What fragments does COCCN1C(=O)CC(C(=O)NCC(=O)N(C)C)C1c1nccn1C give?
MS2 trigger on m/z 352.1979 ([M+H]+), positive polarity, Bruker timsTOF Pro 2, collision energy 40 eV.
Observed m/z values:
m/z;Relative intensity (%);label
83.061;24;C4H7N2+
121.077;20;C7H9N2+
149.072;27;C8H9N2O+
168.066;100;C8H10NO3+
175.051;23;C9H7N2O2+
204.077;23;C10H10N3O2+
247.120;51;C12H15N4O2+
250.120;35;C12H16N3O3+
Ion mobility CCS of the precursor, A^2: 182.7
